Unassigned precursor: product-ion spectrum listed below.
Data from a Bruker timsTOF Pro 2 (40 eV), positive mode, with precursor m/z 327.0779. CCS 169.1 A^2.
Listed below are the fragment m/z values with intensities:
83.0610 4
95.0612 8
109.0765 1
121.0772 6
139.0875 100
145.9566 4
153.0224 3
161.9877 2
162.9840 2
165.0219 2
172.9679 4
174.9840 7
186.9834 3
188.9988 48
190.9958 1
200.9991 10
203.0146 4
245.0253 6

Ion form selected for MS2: [M+H]+. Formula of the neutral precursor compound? C14H16Cl2N4O. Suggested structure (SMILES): Cc1cnn(CC2CN(c3ncc(Cl)cc3Cl)CCO2)c1.
